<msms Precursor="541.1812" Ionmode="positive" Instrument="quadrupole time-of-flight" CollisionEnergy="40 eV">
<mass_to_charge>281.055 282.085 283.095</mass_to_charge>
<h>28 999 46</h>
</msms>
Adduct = [2M+Na]+
Neutral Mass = 259.0957
Formula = C13H13N3O3
Rdbe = 9
